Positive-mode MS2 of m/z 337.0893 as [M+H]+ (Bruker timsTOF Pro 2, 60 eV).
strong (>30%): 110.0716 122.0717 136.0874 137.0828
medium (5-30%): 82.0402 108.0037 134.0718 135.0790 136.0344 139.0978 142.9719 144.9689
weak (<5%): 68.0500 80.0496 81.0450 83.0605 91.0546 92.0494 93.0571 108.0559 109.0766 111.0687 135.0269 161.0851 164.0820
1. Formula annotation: C15H17ClN4OS
2. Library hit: 2-[(4-chlorophenyl)sulfanyl]-N-({5H,6H,7H-pyrrolo[2,1-c][1,2,4]triazol-3-yl}methyl)propanamide
3. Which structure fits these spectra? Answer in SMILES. CC(Sc1ccc(Cl)cc1)C(=O)NCc1nnc2n1CCC2
